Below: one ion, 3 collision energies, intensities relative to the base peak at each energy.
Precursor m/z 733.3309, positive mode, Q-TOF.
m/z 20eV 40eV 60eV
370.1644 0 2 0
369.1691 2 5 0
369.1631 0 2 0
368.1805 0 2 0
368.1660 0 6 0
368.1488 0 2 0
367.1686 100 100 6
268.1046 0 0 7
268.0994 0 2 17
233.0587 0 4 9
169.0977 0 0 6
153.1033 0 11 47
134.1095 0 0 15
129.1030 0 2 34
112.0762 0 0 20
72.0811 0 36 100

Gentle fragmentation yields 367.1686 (C18H27N2O4S+) as the main ion, while stronger fragmentation makes 72.0811 (C4H10N+) the main ion.
{"adduct": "[2M+H]+", "formula": "C18H26N2O4S", "name": "N-[2-oxo-2-(pyrrolidin-1-yl)ethyl]-2-(2,3,5,6-tetramethylbenzenesulfonyl)acetamide", "smiles": "Cc1cc(C)c(C)c(S(=O)(=O)CC(=O)NCC(=O)N2CCCC2)c1C"}
